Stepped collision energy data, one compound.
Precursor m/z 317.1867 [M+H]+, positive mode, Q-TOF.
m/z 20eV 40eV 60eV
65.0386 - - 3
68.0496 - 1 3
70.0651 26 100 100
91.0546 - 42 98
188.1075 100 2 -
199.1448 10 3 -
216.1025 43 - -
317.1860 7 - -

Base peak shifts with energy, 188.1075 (C12H14NO+) first, then 70.0651 (C4H8N+) at the top of the ramp.
Question: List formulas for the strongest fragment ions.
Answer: 216.1025 C13H14NO2+, 188.1075 C12H14NO+, 91.0546 C7H7+, 70.0651 C4H8N+
Question: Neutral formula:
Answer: C18H24N2O3
Question: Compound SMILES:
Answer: O=C(NC1CCOCC1)C1CCCN1C(=O)Cc1ccccc1
